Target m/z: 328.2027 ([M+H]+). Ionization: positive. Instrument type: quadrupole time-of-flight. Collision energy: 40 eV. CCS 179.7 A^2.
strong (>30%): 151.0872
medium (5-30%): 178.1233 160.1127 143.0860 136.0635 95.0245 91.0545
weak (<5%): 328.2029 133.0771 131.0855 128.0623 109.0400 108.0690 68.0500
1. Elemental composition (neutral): C19H25N3O2
2. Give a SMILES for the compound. CC(C)(C)c1n[nH]cc1C(=O)N1CCC(CO)(c2ccccc2)C1
